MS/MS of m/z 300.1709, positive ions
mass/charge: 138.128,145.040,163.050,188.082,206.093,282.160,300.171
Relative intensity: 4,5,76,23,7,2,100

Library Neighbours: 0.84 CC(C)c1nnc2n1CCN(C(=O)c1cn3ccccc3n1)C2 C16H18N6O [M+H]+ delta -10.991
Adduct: [M+H]+
Formula: C17H21N3O2
Groups: amide, benzene ring, imidazole
Smiles: [nH]1cnc2c(C(=O)N3CCOCC4(CCCC4)C3)cccc12
Instrument: Orbitrap ID-X
Collision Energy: NCE 20%
